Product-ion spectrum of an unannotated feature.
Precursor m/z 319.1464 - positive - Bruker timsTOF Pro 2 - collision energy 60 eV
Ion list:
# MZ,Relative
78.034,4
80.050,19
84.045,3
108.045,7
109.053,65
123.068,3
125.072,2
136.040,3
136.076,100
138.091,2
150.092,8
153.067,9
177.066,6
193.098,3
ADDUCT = [M+H]+
FORMULA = C17H19FN2O3
SMILES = CCC(CNC(=O)c1ccn(C)c(=O)c1)Oc1ccccc1F
NAME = N-[2-(2-fluorophenoxy)butyl]-1-methyl-2-oxo-1,2-dihydropyridine-4-carboxamide
